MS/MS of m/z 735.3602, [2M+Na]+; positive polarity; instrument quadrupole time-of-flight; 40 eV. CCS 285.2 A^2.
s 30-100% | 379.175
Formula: C19H24N4O3
Fragments: 379.175 C19H24N4NaO3+
